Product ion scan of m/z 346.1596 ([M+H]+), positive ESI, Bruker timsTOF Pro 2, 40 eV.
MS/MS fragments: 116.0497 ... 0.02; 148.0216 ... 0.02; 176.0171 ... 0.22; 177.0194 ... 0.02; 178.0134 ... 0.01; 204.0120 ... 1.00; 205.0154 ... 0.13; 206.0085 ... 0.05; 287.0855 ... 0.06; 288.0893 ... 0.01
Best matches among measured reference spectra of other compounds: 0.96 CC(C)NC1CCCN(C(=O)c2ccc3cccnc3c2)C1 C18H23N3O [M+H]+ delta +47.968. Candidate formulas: C18H23N3O2S (+3.6 ppm), C11H24FN3O8 (-7.0 ppm), C14H27Cl2F2N3 (-7.8 ppm); 56 CHNOPSFCl formulas within 10 ppm. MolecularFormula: C18H23N3O2S. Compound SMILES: CC(C)NC1CCCN(C(=O)c2cccc(Oc3nccs3)c2)C1.
